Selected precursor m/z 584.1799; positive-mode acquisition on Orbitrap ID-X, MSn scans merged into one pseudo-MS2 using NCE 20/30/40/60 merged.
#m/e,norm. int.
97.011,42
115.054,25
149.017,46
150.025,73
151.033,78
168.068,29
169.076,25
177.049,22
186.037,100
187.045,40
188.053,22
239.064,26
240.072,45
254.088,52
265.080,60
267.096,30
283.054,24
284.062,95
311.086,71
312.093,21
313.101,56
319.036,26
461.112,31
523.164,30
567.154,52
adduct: [M+H]+
neutral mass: 583.1712
formula: C31H29N5O3S2
class: Benzenoids / Tetralins
smiles: C1(=NNc2nc3ccccc3s2)CCCc2ccc(-c3nc(C(=O)O)c(CCCOc4ccc(CN)cc4)s3)cc21
